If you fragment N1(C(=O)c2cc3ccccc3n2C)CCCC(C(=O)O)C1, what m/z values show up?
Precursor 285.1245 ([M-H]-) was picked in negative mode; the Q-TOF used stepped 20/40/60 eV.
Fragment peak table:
# Abundant (above 30% of base peak)
124.041,130.067,241.135,285.124
# Less abundant (5-30%)
94.030,109.017,110.025
# Low abundance (below 5%)
96.046,128.050
Ion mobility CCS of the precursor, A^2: 169.8
